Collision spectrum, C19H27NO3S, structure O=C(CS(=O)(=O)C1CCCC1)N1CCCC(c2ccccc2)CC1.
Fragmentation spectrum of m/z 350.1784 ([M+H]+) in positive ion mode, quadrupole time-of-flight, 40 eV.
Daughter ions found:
High (over 30%)	218.1545	202.1231	176.1439
Mid (5 to 30%)	91.0547	117.0703	129.0702	130.0779	126.0919
